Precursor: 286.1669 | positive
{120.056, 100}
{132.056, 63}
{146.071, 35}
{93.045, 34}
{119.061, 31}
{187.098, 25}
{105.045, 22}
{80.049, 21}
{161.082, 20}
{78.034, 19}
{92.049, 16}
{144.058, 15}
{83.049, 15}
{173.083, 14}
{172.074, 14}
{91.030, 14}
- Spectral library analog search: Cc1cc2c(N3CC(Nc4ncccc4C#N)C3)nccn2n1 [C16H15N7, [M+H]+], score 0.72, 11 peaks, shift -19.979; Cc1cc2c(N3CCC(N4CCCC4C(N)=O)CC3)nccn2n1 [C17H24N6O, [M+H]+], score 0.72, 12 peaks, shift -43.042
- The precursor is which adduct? [M+H]+
- Anyone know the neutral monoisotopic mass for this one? 285.1590
- Neutral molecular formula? C15H19N5O
- Give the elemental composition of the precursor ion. C15H20N5O+
- Please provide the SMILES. Cc1cc2c(N3CC(NC(=O)C4CC4C)C3)nccn2n1
- Instrument: Bruker timsTOF Pro 2
- Which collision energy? 60 eV
- CCS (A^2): 170.4
